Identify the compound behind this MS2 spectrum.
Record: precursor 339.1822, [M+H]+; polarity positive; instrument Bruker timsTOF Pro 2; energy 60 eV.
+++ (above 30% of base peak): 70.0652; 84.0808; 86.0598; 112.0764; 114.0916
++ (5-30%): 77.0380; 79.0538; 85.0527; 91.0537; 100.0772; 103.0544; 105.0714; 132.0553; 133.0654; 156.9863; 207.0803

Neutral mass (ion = [M+H]+): 339.1822 - 1.0073 = 338.1749 Da.
Mass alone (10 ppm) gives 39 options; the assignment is C19H22N4O2, error +1.9 ppm, RDBE 11.
Diagnostic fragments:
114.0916 C6H12NO+, loss of C13H11N3O
112.0764 C6H10NO+, loss of C13H13N3O
105.0714 C8H9+, loss of C11H14N4O2
91.0537 C7H7+, loss of C12H16N4O2; benzyl/tropylium
86.0598 C4H8NO+, loss of C15H15N3O
84.0808 C5H10N+, loss of C14H13N3O2
79.0538 C6H7+, loss of C13H16N4O2
77.0380 C6H5+, loss of C13H18N4O2; phenyl
70.0652 C4H8N+, loss of C15H15N3O2
Here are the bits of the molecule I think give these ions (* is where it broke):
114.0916 *CCN1CCOCC1
112.0764 *CCN1CCOCC1
91.0537 *Cc1cccc(*)c1
86.0598 *N1CCOCC1
Best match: c1ccc(CNc2cc(C#N)ccn2)cc1OCCN1CCOCC1 [C19H22N4O2]
